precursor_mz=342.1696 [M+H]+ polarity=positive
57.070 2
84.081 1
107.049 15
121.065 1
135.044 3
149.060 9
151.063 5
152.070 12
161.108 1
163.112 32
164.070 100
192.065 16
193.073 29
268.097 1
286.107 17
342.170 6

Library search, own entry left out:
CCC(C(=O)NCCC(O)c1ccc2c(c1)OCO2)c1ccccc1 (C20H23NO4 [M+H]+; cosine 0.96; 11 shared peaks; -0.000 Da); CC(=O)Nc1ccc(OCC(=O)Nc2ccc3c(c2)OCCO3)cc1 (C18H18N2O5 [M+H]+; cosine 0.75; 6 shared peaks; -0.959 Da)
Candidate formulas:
C20H23NO4 (-1.1 ppm), C15H24ClN5O2 (+1.4 ppm), C14H32NO2PS2 (+3.3 ppm); 22 CHNOPSFCl formulas within 5 ppm
Determine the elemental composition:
C20H23NO4
Report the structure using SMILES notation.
CCC(C)c1ccc(OCC(=O)Nc2ccc3c(c2)OCCO3)cc1
Instrument:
Orbitrap ID-X
Energy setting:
30% (normalized)
